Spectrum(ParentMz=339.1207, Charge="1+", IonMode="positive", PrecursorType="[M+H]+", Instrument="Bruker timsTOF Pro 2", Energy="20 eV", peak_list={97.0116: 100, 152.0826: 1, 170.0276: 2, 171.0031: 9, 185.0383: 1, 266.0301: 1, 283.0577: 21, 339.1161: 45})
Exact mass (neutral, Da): 338.1123
List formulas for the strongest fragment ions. 283.0577 C12H15N2O2S2+; 97.0116 C5H5S+
Interpret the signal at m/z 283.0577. C12H15N2O2S2+
Anyone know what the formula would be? C16H22N2O2S2
Substructures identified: secondary amine; sulfonamide; benzene ring; thiophene
Propose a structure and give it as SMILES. CC(C)(C)NS(=O)(=O)c1ccccc1CNCc1cccs1
